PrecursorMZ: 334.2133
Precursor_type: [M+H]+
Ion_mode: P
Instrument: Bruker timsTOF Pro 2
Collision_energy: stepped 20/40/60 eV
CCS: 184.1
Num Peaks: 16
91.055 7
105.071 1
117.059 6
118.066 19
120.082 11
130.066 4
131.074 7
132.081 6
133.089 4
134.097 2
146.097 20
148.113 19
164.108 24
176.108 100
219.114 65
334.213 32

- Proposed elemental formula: C18H27N3O3
- The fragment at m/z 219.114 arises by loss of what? C6H13NO
- Identify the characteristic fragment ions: 91.055 = benzyl/tropylium
- Any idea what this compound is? 1-{[2-(morpholin-4-yl)phenyl]methyl}-3-[(1r,3r)-3-ethoxycyclobutyl]urea
- Enter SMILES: CCOC1CC(NC(=O)NCc2ccccc2N2CCOCC2)C1
